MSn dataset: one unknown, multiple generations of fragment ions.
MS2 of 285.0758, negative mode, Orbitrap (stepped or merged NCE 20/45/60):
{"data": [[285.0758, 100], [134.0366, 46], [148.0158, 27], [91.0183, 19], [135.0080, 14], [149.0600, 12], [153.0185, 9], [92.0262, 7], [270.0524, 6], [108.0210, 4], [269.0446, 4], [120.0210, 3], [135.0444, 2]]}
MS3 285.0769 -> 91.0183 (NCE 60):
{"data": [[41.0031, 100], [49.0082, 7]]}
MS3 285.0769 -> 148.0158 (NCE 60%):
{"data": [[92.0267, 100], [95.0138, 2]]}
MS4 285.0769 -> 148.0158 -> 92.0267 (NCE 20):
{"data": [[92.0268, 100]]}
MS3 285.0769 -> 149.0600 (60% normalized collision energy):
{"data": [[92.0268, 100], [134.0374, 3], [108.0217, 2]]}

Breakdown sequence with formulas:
C16H13O5- -(C10H10O4)-> C6H3O-
C16H13O5- -(C7H4O3)-> C9H9O2-
Which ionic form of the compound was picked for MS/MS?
[M-H]-
Which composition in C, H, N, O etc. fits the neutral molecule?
C16H14O5
Any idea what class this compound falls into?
Phenylpropanoids and polyketides / Linear 1,3-diarylpropanoids
Name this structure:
Homobutein
Assigned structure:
COc1cc(C=CC(=O)c2ccc(O)cc2O)ccc1O
Family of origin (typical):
Fabaceae
